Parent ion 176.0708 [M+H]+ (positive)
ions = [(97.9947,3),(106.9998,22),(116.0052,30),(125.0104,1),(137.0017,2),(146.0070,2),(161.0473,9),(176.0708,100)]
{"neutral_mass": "175.0633", "candidate_formulas": "C10H9NO2 (+1.1 ppm)", "formula": "C10H9NO2", "fragments": "161.0473 C9H7NO2+", "class": "Organoheterocyclic compounds > Isoquinolines and derivatives > Isoquinolones and derivatives", "name": "4-methoxy-2h-isoquinolin-1-one", "smiles": "COc1c[nH]c(=O)c2ccccc12", "instrument": "Orbitrap ID-X", "collision_energy": "NCE 20"}
